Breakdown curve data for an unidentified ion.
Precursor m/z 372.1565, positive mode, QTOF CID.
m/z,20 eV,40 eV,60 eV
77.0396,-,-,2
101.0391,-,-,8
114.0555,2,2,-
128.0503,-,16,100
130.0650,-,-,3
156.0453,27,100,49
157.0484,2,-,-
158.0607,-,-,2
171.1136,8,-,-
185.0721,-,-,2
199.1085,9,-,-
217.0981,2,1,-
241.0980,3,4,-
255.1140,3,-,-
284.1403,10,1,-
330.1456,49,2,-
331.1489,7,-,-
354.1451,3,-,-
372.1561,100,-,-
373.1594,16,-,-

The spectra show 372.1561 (C19H22N3O5+) as the strongest signal at low energy, with 128.0503 (C9H6N+) taking its place at high energy.
What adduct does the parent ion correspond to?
[M+H]+
Main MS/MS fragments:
330.1456 C17H20N3O4+; 156.0453 C10H6NO+; 128.0503 C9H6N+
Deduce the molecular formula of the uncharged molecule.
C19H21N3O5
Annotated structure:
CC(=O)N(CC(=O)O)CC1CN(C(=O)c2ccc3ncccc3c2)CCO1
Name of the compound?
2-(N-{[4-(quinoline-6-carbonyl)morpholin-2-yl]methyl}acetamido)acetic acid
